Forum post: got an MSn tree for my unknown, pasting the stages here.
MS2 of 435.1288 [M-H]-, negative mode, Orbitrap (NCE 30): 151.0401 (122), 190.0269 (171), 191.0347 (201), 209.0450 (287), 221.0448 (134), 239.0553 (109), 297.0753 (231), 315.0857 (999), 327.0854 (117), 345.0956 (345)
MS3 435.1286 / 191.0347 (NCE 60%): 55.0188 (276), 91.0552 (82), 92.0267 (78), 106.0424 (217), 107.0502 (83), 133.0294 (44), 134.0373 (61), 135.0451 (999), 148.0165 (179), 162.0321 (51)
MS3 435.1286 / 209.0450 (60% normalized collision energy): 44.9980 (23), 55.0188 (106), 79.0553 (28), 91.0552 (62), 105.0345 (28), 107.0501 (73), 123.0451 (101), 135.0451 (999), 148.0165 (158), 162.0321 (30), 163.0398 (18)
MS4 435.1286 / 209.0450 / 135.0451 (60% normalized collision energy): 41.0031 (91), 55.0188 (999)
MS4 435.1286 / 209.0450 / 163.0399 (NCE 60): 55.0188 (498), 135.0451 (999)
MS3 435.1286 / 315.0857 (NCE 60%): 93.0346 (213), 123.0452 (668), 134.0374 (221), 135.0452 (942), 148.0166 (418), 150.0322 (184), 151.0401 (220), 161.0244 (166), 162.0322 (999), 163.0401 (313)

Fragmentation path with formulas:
C21H23O10-, minus C11H16O6 gives C10H7O4-
C21H23O10-, minus C11H14O5 gives C10H9O5-, minus C2H2O3 gives C8H7O2-
C21H23O10-, minus C11H14O5 gives C10H9O5-, minus CH2O2 gives C9H7O3-
C21H23O10-, minus C4H8O4 gives C17H15O6-
FORMULA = C21H24O10
CLASS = Linear 1,3-diarylpropanoids / Chalcones and dihydrochalcones
NP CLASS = Shikimates and Phenylpropanoids; Flavonoids; Chalcones
NAME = Coatlin A
SMILES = O=C(c1ccc(O)c(C2OC(CO)C(O)C(O)C2O)c1O)C(O)Cc1ccc(O)cc1
